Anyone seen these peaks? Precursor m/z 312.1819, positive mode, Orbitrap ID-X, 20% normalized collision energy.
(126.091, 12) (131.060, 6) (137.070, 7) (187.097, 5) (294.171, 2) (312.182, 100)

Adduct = [M+H]+
Candidate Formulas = C17H21N5O (0.0 ppm), C13H26FNO6 (+0.7 ppm), C17H29NS2 (+1.5 ppm); 9 CHNOPSFCl formulas within 5 ppm
Formula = C17H21N5O
Fragments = 187.097 C10H11N4+; 131.060 C8H7N2+; 126.091 C7H12NO+
Smiles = Cc1nc(NC(C)CN2CCCC2=O)cc(-c2ccccn2)n1
